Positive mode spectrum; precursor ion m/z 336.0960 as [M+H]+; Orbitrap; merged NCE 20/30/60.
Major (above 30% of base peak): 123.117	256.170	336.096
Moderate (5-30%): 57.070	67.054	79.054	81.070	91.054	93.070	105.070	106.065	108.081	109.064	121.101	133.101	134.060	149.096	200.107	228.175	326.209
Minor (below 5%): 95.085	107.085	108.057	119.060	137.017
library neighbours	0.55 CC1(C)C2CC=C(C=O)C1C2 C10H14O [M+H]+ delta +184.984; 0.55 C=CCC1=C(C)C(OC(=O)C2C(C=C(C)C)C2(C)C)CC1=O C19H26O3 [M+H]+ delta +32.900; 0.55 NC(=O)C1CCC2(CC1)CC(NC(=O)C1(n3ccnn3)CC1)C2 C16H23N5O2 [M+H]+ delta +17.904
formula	C17H22BrNO
fragments	256.170 C17H22NO+, 123.117 C9H15+, 93.070 C7H9+
neutral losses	BrH (hydrogen bromide) to 256.170
smiles	Cc1cccc(NC(=O)C23CCC(C)(C2Br)C3(C)C)c1
